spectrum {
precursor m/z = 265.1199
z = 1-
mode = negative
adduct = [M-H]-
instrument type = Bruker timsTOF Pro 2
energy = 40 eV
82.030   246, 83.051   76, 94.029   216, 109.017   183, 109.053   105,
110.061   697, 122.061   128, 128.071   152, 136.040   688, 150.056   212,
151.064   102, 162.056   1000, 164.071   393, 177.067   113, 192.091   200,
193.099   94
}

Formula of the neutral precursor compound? C13H18N2O4
Which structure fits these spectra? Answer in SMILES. CCc1noc(C)c1C(=O)N1CCC(C(=O)O)CC1
